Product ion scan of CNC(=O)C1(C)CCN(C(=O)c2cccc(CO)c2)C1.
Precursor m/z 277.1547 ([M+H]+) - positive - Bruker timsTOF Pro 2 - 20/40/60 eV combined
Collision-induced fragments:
     Ion m/z          int   Annotation
     135.045          100      C8H7O2+
      89.039           66        C7H5+
     277.156           22  C15H21N2O3+
     119.050           16       C8H7O+
     202.124           13    C13H16NO+
     125.108           12     C7H13N2+
     107.050           12       C7H7O+
     230.119            7   C14H16NO2+
     259.145            7  C15H19N2O2+
     218.118            6   C13H16NO2+
      91.055            4        C7H7+
      77.039            4        C6H5+
Collision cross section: 166.4
